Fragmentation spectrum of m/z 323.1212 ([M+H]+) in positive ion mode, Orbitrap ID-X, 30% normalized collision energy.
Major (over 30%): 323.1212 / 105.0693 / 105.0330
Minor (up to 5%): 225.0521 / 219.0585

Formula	C19H18N2OS
Fragments	105.0693 C8H9+, 105.0330 C7H5O+
Smiles	Cc1csc(=NC(=O)c2ccccc2)n1CCc1ccccc1
